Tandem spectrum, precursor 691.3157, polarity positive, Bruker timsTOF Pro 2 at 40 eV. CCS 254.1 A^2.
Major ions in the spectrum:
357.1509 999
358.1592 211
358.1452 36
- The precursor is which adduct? [2M+Na]+
- So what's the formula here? C14H21F3N4O2
- Fragment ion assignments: 357.1509 C14H21F3N4NaO2+
